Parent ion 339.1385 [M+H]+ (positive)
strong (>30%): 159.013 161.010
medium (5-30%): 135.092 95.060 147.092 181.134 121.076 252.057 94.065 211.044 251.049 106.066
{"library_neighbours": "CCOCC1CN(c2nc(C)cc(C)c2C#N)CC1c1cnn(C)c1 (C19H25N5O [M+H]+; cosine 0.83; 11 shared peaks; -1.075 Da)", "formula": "C16H20ClFN4O", "name": "5-chloro-2-[(3S,4R)-3-(ethoxymethyl)-4-(1-methyl-1H-pyrazol-4-yl)pyrrolidin-1-yl]-3-fluoropyridine", "smiles": "CCOCC1CN(c2ncc(Cl)cc2F)CC1c1cnn(C)c1", "instrument": "Bruker timsTOF Pro 2", "collision_energy": "40 eV", "ccs": "181.4"}
